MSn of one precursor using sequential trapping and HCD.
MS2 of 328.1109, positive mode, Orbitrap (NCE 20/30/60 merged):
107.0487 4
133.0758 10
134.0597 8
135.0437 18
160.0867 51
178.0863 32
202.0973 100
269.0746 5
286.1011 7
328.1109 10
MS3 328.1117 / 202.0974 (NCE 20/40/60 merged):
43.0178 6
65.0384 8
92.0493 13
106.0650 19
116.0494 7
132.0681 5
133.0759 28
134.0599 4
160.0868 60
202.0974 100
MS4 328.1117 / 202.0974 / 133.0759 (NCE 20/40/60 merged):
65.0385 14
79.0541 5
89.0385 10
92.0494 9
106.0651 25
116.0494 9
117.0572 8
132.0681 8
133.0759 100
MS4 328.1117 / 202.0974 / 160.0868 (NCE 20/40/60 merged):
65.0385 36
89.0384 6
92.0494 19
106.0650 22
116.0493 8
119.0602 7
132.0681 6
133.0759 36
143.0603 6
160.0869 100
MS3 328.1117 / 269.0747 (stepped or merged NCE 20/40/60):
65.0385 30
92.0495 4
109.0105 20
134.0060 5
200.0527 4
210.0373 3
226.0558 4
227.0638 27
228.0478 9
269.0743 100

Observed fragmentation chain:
C17H18N3O2S+, minus C6H6OS gives C11H12N3O+, minus C3H3NO gives C8H9N2+
C17H18N3O2S+, minus C6H6OS gives C11H12N3O+, minus C2H2O gives C9H10N3+
C17H18N3O2S+, minus C2H5NO gives C15H13N2OS+
{"adduct": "[M+H]+", "formula": "C17H17N3O2S", "smiles": "CC(=O)Nc1ccc(C2=NN(C(C)=O)C(c3cccs3)C2)cc1"}
